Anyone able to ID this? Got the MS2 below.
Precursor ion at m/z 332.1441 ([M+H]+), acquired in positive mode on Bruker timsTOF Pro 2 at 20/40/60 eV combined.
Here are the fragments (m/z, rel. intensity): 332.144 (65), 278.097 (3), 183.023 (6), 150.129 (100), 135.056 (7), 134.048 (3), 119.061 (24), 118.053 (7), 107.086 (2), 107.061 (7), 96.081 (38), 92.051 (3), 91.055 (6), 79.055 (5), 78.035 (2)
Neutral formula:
C17H21N3O2S
Inferred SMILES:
Cc1ncc(S(=O)(=O)N2CCCC3(CC=CCC3)C2)cc1C#N
